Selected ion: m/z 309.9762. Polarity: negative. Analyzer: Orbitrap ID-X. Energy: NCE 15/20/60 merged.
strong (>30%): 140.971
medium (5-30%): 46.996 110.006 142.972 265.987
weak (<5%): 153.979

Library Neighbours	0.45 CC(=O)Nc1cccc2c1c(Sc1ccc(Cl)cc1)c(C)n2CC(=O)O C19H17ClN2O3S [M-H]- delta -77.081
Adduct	[M-H]-
Candidate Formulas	C10H8ClF2NO4S (+1.3 ppm), C13H10ClNO2S2 (-2.2 ppm), C8H7FNO9P (-2.5 ppm), C11HClF3N5O (+4.2 ppm); 37 CHNOPSFCl formulas within 5 ppm
Formula	C13H10ClNO2S2
Precursor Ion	C13H9ClNO2S2-
Fragments	265.987 C12H9ClNS2-, 140.971 C5H3NS2-, 46.996 CH3S-
Neutral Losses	CO2 (carbon dioxide) to 265.987
Smiles	O=C(O)CSc1cccnc1Sc1ccc(Cl)cc1
